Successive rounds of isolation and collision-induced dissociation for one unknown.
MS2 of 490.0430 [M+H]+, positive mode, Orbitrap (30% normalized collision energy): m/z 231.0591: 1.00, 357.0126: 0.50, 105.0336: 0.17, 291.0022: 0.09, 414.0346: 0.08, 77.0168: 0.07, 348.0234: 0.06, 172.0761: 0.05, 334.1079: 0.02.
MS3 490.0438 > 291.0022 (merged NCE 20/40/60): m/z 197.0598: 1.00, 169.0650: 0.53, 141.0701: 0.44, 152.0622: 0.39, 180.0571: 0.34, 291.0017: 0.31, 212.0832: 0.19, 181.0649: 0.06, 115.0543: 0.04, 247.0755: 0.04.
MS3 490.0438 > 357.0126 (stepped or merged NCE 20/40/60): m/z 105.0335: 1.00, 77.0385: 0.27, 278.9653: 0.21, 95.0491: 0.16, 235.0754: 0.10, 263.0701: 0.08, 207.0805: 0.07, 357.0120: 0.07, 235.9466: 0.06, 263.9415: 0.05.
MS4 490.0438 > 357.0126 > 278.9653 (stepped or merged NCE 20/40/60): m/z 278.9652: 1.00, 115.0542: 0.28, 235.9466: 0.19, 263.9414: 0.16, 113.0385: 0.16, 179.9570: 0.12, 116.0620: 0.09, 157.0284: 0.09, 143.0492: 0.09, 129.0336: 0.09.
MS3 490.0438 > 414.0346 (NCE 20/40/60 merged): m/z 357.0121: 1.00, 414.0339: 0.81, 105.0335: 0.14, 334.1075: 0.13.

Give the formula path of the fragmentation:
C21H21BrN3O4S+ -(C3H7N3OS)-> C18H14BrO3+
C21H21BrN3O4S+ -(CH4N2S)-> C20H17BrNO4+
- Formula: C21H20BrN3O4S
- Give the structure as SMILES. O(CC(N)=O)c1c(Br)cc(C2NC(=S)NC(c3ccccc3)=C2C(C)=O)cc1OC
